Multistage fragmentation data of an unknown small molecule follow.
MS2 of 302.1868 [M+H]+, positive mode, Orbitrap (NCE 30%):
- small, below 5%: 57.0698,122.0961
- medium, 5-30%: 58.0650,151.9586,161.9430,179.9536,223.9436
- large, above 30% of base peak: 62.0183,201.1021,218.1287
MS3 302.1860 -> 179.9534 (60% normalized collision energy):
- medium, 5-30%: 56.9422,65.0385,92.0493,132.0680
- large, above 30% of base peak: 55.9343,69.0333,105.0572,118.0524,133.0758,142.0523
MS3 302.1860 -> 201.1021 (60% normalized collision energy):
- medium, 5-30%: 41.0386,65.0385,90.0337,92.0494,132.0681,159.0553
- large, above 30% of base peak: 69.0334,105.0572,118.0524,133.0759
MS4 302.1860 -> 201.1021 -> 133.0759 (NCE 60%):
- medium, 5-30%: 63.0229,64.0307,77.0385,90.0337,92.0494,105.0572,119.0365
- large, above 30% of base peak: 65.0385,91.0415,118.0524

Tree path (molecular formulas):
C17H24N3O2+ -(C5H11NO)-> C12H13N2O+ -(C4H4O)-> C8H9N2+
Formula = C17H23N3O2
Smiles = C(CCC)C(=O)NN=C(C)c1cccc(NC(=O)C2CC2)c1
